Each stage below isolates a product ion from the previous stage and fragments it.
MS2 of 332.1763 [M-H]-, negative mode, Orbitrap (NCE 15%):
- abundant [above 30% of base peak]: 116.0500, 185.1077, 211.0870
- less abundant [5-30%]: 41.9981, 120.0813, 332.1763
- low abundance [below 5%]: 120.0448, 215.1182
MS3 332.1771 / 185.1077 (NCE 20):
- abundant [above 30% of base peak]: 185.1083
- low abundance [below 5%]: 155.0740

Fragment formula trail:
C21H22N3O-, minus C9H9NO gives C12H13N2-
- So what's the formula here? C21H23N3O
- Suggested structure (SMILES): c1ccccc1C(C#N)C1CCCN1C(=O)Nc1ccc(CC)cc1
